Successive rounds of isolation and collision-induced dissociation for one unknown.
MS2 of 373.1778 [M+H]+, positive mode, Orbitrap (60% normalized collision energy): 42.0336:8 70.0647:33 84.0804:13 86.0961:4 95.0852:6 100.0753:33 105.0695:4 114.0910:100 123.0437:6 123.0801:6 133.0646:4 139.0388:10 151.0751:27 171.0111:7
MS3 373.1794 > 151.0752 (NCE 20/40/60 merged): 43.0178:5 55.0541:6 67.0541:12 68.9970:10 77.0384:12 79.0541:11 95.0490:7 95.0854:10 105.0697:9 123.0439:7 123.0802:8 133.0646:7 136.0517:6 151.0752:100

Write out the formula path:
C17H29N2O5S+ -(C8H18N2O3S)-> C9H11O2+
{"formula": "C17H28N2O5S", "name": "2,5-diethoxy-4-methyl-N-[2-(4-morpholinyl)ethyl]benzenesulfonamide", "smiles": "CCOc1cc(S(=O)(=O)NCCN2CCOCC2)c(OCC)cc1C"}
